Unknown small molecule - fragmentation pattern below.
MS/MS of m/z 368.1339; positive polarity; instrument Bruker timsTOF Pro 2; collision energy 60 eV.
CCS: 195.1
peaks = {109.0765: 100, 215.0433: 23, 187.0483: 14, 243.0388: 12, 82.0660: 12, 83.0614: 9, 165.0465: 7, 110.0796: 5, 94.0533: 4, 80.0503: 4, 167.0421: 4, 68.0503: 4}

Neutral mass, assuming [M+H]+: 368.1339 - 1.0073 = 367.1266 Da.
Formula: C16H16F3N5O2, +2.8 ppm, RDBE 10 (one of 90 candidates at 10 ppm).
Key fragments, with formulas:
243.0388 C10H6F3N2O2+, loss of C6H11N3
215.0433 C9H6F3N2O+, loss of C7H11N3O
187.0483 C8H6F3N2+, loss of C8H11N3O2
167.0421 C8H5F2N2+, loss of C8H12FN3O2
109.0765 C6H9N2+, loss of C10H8F3N3O2
83.0614 C4H7N2+, loss of C12H10F3N3O2
It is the C16H16F3N5O2 compound drawn as CC(NC(=O)c1ccc2c(c1)[nH]c(=O)n2CC(F)(F)F)c1cnn(C)c1.
Other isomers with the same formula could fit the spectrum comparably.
